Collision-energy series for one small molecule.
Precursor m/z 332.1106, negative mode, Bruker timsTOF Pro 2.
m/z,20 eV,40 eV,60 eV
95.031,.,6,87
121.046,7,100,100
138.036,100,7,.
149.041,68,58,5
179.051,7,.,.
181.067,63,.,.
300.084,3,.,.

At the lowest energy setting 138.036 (C7H5FNO-) is the base peak; at the highest, 121.046 (C8H6F-) is.
- So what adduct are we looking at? [M-H]-
- Fragment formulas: 181.067 C10H10FO2-, 149.041 C9H6FO-, 138.036 C7H5FNO-, 121.046 C8H6F-
- Which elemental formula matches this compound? C18H17F2NO3
- Propose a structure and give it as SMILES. COC(=O)C(CNC(=O)c1ccc(F)cc1)Cc1ccc(F)cc1
- Annotated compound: methyl 3-[(4-fluorophenyl)formamido]-2-[(4-fluorophenyl)methyl]propanoate
